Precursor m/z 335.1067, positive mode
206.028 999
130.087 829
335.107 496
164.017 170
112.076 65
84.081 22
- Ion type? [M+H]+
- Top-ranked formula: C16H18N2O4S
- Candidate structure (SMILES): CC1(C(=O)O)CCN(C(=O)CC2Sc3ccccc3NC2=O)C1
- Instrument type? Bruker timsTOF Pro 2
- Energy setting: 20 eV
- Collision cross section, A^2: 175.7
